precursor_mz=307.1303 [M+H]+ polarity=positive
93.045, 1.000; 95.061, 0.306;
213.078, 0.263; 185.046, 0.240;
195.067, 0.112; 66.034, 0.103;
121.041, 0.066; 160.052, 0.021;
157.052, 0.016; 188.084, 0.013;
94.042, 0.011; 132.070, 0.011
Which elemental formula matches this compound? C16H14N6O. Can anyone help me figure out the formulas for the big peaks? 213.078 C11H9N4O+; 95.061 C5H7N2+; 93.045 C5H5N2+. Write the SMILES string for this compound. CCn1c(NC(=O)c2cnc(C)cn2)nc2cc(C#N)ccc21. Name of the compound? N-(5-cyano-1-ethyl-1H-1,3-benzodiazol-2-yl)-5-methylpyrazine-2-carboxamide. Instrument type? Bruker timsTOF Pro 2. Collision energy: 40 eV. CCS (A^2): 174.9.
